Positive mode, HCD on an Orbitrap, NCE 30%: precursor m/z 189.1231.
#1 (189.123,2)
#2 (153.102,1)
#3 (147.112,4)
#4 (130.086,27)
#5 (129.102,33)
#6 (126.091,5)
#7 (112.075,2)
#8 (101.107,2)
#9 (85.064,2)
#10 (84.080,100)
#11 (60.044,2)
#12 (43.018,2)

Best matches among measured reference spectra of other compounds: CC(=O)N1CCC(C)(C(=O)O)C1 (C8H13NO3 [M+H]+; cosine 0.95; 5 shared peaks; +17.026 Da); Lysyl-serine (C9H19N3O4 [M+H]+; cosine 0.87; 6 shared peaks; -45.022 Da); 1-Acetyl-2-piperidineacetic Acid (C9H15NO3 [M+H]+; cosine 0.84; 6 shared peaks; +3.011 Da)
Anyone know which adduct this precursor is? [M+H]+
Possible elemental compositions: C8H16N2O3 (-1.4 ppm)
What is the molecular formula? C8H16N2O3
Ion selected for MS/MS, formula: C8H17N2O3+
Chemical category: Carboxylic acids and derivatives
Structure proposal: CC(=O)NC(CCCCN)C(=O)O
What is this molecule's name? (2S)-2-acetamido-6-azaniumylhexanoate
